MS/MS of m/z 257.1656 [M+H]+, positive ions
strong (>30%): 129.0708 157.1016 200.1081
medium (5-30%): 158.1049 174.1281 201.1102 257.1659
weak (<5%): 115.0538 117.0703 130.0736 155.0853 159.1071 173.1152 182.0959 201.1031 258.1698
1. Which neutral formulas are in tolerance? C16H20N2O (+3.0 ppm), C6H21FN8S (-4.2 ppm), C10H22F2N2O3 (-6.0 ppm), C9H17FN8 (+9.0 ppm); 10 CHNOPSFCl formulas within 10 ppm
2. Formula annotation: C16H20N2O
3. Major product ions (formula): 200.1081 C13H14NO+; 157.1016 C12H13+; 129.0708 C10H9+
4. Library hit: 1-cyclopropyl-3-({2',3'-dihydrospiro[cyclopropane-1,1'-inden]-3-yl}methyl)urea
5. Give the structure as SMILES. O=C(NCC1CC12CCc1ccccc12)NC1CC1
6. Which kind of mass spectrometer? Bruker timsTOF Pro 2
7. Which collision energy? 20 eV
8. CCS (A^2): 156.5
